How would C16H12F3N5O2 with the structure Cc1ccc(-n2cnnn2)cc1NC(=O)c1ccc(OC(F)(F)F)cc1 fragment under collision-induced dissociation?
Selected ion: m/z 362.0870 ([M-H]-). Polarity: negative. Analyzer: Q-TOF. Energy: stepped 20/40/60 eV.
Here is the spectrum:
{"msms": {"84.9906": [32, "CF3O-"], "129.0452": 3, "144.0566": [5, "C8H6N3-"], "145.0643": 6, "158.0360": 16, "161.0217": [2, "C7H4F3O-"], "172.0518": 90, "248.0827": 3, "307.0697": 5, "316.0695": 3, "319.0619": 2, "334.0814": 100, "362.0865": [74, "C16H11F3N5O2-"]}}
CCS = 180.5
